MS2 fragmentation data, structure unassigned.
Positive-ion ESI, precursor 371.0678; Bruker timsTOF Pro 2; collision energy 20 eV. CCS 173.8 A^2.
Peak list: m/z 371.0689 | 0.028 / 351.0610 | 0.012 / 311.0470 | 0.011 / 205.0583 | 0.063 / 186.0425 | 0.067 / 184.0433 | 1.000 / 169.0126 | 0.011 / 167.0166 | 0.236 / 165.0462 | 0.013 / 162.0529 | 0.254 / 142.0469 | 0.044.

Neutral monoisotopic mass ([M+H]+): 371.0678 - 1.0073 = 370.0605 Da
Elemental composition C16H13F3N2O3S (+1.7 ppm, RDBE 10), picked from 178 formulas within 10 ppm.
Fragment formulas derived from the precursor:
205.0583 C8H8F3N2O+, loss of C8H6O2S
167.0166 C8H7O2S+, loss of C8H7F3N2O
162.0529 C7H7F3N+, loss of C9H7NO3S
Explained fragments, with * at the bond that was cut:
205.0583 *NC(=O)Nc1ccccc1C(F)(F)F
167.0166 *C1CS(=O)(=O)c2ccccc21
162.0529 *Nc1ccccc1C(F)(F)F
The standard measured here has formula C16H13F3N2O3S and structure O=C(Nc1ccccc1C(F)(F)F)NC1CS(=O)(=O)c2ccccc21.
